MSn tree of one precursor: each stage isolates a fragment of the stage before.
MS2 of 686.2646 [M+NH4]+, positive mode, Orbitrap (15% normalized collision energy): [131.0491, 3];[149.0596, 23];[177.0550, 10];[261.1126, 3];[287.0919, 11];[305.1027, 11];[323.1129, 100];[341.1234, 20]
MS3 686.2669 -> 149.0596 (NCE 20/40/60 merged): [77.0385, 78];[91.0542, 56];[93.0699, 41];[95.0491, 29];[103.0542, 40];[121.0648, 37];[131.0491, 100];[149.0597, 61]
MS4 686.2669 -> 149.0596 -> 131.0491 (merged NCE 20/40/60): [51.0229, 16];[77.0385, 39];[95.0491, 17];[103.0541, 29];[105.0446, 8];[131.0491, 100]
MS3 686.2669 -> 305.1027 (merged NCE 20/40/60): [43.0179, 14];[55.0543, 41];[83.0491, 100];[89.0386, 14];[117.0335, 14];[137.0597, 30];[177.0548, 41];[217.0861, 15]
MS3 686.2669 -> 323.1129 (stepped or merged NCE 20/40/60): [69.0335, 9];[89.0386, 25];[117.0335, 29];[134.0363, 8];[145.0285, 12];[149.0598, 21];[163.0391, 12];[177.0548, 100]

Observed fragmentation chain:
C31H44NO16+ -(C22H35NO14)-> C9H9O2+ -(H2O)-> C9H7O+
C31H44NO16+ -(C15H27NO10)-> C16H17O6+
C31H44NO16+ -(C15H25NO9)-> C16H19O7+
1. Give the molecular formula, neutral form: C31H40O16
2. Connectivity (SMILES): COc1ccc(C=CC(=O)OC2C(C)OC(OC3C=C(CO)C4C(OC5OC(CO)C(O)C(O)C5O)OC=CC34)C(O)C2O)cc1O
3. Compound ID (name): Scropheanoside I
